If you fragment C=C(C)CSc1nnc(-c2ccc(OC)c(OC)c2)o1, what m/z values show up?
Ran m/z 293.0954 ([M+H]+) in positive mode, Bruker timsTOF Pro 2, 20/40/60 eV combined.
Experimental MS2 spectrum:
5-30%:
238.042 [C10H10N2O3S+], 137.061 [C8H9O2+], 87.027 [C4H7S+], 164.071, 233.130, 77.040 [C6H5+], 122.037 [C7H6O2+], 163.057, 94.042 [C6H6O+], 121.029 [C7H5O2+]
>30%:
165.056, 293.096 [C14H17N2O3S+]
